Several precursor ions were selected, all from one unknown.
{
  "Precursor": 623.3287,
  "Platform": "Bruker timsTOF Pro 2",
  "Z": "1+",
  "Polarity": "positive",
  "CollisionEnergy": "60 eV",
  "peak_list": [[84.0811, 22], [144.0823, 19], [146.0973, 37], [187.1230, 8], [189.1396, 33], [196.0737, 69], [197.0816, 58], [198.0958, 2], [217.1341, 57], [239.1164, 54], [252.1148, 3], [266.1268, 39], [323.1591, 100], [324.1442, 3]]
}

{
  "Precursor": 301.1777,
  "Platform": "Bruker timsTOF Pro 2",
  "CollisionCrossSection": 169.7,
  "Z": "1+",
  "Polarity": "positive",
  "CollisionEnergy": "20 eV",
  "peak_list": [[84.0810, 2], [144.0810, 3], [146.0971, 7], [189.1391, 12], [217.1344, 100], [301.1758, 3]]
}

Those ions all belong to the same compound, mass 300.1697 from 623.3287 as [2M+Na]+; 300.1704 from 301.1777 as [M+H]+.
- What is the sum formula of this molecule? C15H20N6O
- Write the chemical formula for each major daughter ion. from the [2M+Na]+ precursor, 323.1591 C15H20N6NaO+, 239.1164 C13H16N2NaO+, 217.1341 C13H17N2O+, 196.0737 C11H11NNaO+, 146.0973 C10H12N+
- What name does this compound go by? 3-{methyl[(1-methyl-1H-1,2,3,4-tetrazol-5-yl)methyl]amino}-1-phenylpiperidin-2-one
- Assigned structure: CN(Cc1nnnn1C)C1CCCN(c2ccccc2)C1=O
